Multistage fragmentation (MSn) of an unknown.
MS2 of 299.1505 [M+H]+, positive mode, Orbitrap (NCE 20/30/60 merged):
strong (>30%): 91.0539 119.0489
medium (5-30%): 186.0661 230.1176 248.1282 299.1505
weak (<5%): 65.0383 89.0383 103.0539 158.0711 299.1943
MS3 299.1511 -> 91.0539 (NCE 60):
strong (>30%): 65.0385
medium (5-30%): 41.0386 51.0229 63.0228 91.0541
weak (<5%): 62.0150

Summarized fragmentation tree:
C16H19N4O2+ -(C9H12N4O2)-> C7H7+
{"formula": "C16H18N4O2", "smiles": "c1(Cn2ccnn2)cccc(C(=O)N2CC3COCC3C2)c1"}
